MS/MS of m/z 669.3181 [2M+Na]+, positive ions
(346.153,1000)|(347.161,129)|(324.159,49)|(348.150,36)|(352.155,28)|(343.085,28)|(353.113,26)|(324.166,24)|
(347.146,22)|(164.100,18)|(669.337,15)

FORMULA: C19H21N3O2
RDBE: 11
INSTRUMENT: Bruker timsTOF Pro 2
COLLISION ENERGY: 20 eV
CCS: 254.5
